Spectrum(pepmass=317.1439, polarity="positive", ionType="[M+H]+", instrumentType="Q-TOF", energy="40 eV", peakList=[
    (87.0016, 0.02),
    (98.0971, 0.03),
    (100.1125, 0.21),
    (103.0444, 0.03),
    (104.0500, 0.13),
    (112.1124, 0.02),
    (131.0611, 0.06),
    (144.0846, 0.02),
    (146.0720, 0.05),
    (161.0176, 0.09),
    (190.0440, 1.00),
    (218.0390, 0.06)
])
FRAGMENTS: 218.0390 C10H8N3OS+, 190.0440 C9H8N3S+, 161.0176 C8H5N2S+, 146.0720 C8H8N3+, 104.0500 C7H6N+, 100.1125 C6H14N+, 98.0971 C6H12N+
FORMULA: C16H20N4OS
RDBE: 9
GROUPS: amide, thioether, benzene ring, piperidine
SMILES: CC1CCCN(C(=O)CSc2nnc(-c3ccccc3)[nH]2)C1
